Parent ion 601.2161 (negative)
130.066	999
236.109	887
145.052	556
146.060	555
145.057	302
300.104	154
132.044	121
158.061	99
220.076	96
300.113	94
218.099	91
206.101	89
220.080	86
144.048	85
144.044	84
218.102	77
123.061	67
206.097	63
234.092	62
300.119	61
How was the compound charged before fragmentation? [2M-H]-
neutral_monoisotopic_mass: 301.1114
Chemical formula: C17H16FNO3
Fragment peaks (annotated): 300.104 C17H15FNO3-, 220.076 C15H10NO-, 158.061 C10H8NO-, 146.060 C9H8NO-, 144.044 C9H6NO-, 132.044 C8H6NO-, 130.066 C9H8N-, 123.061 C8H8F-
Which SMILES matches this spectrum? CC(C(=O)NCc1cccc(C(=O)O)c1)c1ccccc1F
Instrument: Bruker timsTOF Pro 2
Collision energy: 60 eV
CCS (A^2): 235.3
